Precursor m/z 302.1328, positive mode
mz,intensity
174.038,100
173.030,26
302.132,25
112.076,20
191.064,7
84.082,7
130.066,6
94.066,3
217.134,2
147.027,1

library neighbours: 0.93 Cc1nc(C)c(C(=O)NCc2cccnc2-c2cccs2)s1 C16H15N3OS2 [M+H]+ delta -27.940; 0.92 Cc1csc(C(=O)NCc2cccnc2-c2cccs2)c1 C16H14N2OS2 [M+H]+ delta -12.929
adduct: [M+H]+
candidate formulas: C16H19N3OS (+2.1 ppm), C21H16FN (-3.8 ppm), C18H17F2NO (-7.6 ppm); 34 CHNOPSFCl formulas within 10 ppm
formula: C16H19N3OS
diagnostic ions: 84.082 = tetrahydropyridinium (piperidine type)
smiles: O=C(NC(c1ccccc1)c1nccs1)C1CCNCC1
name: N-[phenyl(1,3-thiazol-2-yl)methyl]piperidine-4-carboxamide
instrument: Bruker timsTOF Pro 2
collision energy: 20/40/60 eV combined
ccs: 174.5
